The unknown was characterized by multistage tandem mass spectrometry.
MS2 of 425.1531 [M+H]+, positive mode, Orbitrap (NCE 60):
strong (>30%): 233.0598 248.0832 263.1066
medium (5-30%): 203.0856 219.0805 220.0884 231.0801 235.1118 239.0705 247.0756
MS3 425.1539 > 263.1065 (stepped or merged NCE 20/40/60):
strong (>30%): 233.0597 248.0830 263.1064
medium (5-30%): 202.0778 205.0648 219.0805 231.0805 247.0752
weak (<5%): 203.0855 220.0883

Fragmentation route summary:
C23H25N2O4S+ -(C5H10N2O2S)-> C18H15O2+
- Empirical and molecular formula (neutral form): C23H24N2O4S
- Name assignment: ETHYL 5-(2-METHOXYNAPHTHALEN-1-YL)-3-OXO-7-PROPYL-2H,3H,5H-[1,3]THIAZOLO[3,2-A]PYRIMIDINE-6-CARBOXYLATE
- Deduced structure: CCCC1=C(C(=O)OCC)C(c2c(OC)ccc3ccccc23)N2C(=O)CSC2=N1
